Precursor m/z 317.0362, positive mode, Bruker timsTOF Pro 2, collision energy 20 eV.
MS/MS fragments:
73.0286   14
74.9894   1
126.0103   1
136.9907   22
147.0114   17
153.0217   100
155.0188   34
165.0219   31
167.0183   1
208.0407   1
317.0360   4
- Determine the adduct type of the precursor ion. [M+H]+
- Which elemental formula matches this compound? C12H13ClN2O4S
- In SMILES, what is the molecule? CC(c1nc(-c2ccc(Cl)cc2)no1)S(=O)(=O)CCO
- Name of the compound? 2-{1-[3-(4-chlorophenyl)-1,2,4-oxadiazol-5-yl]ethanesulfonyl}ethan-1-ol
